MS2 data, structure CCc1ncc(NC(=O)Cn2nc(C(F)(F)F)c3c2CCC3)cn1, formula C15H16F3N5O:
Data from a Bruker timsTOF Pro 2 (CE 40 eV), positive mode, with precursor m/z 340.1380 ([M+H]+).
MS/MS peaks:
**dominant, over 30%** 136.088, 189.064
**intermediate, 5 to 30%** 109.077, 124.088, 144.063, 150.067, 161.033, 169.058, 171.074, 300.126, 320.133, 340.138
**minor, up to 5%** 129.040, 141.052, 142.047, 148.038, 149.051, 153.083, 157.058, 280.121
Ion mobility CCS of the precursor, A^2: 181.4
